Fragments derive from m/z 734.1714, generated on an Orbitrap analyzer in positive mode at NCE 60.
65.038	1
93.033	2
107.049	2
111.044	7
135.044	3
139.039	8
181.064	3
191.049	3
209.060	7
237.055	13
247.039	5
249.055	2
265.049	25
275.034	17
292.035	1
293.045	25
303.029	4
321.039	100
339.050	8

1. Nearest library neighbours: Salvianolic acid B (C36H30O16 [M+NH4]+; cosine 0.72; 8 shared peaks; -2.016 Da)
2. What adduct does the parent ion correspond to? [M+NH4]+
3. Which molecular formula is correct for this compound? C36H28O16
4. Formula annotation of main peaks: 339.050 C18H11O7+; 321.039 C18H9O6+; 293.045 C17H9O5+; 275.034 C17H7O4+; 265.049 C16H9O4+; 247.039 C16H7O3+; 237.055 C15H9O3+; 111.044 C6H7O2+
5. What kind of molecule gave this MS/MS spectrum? Phenylpropanoids and polyketides / 2-arylbenzofuran flavonoids
6. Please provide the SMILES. O=C(C=Cc1cc(O)c2oc(-c3ccc(O)c(O)c3)c(C(=O)OC(Cc3ccc(O)c(O)c3)C(=O)O)c2c1)OC(Cc1ccc(O)c(O)c1)C(=O)O
7. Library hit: Schizotenuin A
8. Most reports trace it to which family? Lamiaceae
